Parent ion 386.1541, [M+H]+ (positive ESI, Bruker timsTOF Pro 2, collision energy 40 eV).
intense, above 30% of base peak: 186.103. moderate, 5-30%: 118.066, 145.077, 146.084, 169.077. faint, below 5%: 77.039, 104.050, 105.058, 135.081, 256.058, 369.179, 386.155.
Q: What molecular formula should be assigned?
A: C20H23N3O3S
Q: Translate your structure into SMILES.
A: COc1cc(C)c(S(=O)(=O)Nc2c(C)nn(-c3ccccc3)c2C)cc1C
